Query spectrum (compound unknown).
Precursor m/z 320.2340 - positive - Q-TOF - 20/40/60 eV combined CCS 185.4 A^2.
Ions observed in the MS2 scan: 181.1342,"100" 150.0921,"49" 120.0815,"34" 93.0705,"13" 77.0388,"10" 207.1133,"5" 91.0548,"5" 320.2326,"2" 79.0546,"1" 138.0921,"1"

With [M+H]+ as the ion type, we get M = 320.2340 - 1.0073 = 319.2267.
Note: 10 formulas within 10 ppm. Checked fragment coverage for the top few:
C11H29N9S +0.2 ppm, 55%
C18H29N3O2 +2.3 ppm, 100%
C11H26FN9O +7.2 ppm, 55%
C13H27F2N7 -9.0 ppm, 52%
The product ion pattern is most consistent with C18H29N3O2 (mass error +2.3 ppm, RDBE 6).
MS2 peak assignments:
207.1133 C11H15N2O2+, loss of C7H15N
181.1342 C10H17N2O+, loss of C8H13NO
150.0921 C9H12NO+, loss of C9H18N2O
120.0815 C8H10N+, loss of C10H20N2O2
93.0705 C7H9+, loss of C11H21N3O2
91.0548 C7H7+, loss of C11H23N3O2
Here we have 1-cycloheptyl-3-[(4-methoxy-3,5-dimethylpyridin-2-yl)methyl]-3-methylurea, C18H29N3O2, whose SMILES is COc1c(C)cnc(CN(C)C(=O)NC2CCCCCC2)c1C.
